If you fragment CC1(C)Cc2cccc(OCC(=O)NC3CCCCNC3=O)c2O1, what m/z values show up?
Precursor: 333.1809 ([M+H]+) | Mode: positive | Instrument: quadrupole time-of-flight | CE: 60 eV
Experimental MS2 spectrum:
#Product m/z | Intensity | assignment
77.039 | 16 | C6H5+
79.054 | 8 | C6H7+
84.081 | 100 | C5H10N+
91.054 | 28 | C7H7+
96.081 | 4 | C6H10N+
105.034 | 8 | C7H5O+
107.049 | 4 | C7H7O+
111.092 | 3 | C6H11N2+
119.086 | 6 | C9H11+
121.029 | 3 | C7H5O2+
135.044 | 75 | C8H7O2+
147.081 | 3 | C10H11O+
CCS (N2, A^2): 179.2
